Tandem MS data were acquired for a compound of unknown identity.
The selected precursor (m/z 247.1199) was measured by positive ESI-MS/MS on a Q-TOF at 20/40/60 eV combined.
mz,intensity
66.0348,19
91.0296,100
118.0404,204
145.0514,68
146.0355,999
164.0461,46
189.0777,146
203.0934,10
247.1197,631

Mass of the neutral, [M+H]+ basis: 247.1199 - 1.0073 = 246.1126 Da
The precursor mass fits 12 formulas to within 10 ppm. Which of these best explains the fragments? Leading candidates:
C10H19N2O3P -2.9 ppm, 94%
C11H19ClN2O2 -3.6 ppm, 94%
C12H14N4O2 +3.9 ppm, 100%
C7H15ClN8 +7.3 ppm, 77%
C11H18O6 +9.3 ppm, 14%
best_formula=C12H14N4O2 ppm_error=+3.9 rdbe=8
MS2 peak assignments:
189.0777 C9H9N4O+, loss of C3H6O
146.0355 C7H4N3O+, loss of C5H11NO
145.0514 C7H5N4+, loss of C5H10O2
118.0404 C6H4N3+, loss of C6H11NO2
Portions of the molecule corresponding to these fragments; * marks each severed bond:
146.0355 *C(=O)c1cn2cccnc2n1
118.0404 *c1cn2cccnc2n1
In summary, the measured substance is CC1COCCN1C(=O)c1cn2cccnc2n1, of composition C12H14N4O2.
